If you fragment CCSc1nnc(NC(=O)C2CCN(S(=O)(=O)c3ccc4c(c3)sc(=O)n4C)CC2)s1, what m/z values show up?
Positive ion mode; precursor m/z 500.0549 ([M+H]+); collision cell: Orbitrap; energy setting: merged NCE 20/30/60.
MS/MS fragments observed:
m/z	norm. int.
82.0650	20
133.9841	10
162.0154	89
164.0164	25
180.0114	58
182.0271	29
192.0226	43
227.9785	100
257.0049	46
311.0521	98
339.0466	43
500.0545	81
